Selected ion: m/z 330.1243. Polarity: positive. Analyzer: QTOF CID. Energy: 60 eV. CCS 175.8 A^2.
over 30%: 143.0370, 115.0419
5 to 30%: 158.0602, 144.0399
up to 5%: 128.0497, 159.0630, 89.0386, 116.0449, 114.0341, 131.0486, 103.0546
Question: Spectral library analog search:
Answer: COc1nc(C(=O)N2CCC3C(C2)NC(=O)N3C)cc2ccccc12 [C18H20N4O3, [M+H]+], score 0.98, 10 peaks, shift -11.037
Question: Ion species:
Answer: [M+H]+
Question: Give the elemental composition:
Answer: C20H15N3O2
Question: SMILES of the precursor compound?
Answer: COc1nc(C(=O)Nc2ccc3ccccc3n2)cc2ccccc12
